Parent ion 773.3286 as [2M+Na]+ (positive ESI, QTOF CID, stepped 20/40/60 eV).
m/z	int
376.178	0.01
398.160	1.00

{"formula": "C21H21N5O2", "precursor_ion": "C42H42N10NaO4+", "fragments": "398.160 C21H21N5NaO2+", "rdbe": "14"}
